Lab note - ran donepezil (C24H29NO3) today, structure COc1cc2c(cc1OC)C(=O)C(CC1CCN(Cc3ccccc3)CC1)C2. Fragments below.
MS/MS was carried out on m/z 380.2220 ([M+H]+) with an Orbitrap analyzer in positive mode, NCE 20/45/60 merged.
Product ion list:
Major:
91.0540, 380.2221
Moderate:
243.1386
Minor:
151.0754, 65.0384, 172.1124, 288.1604
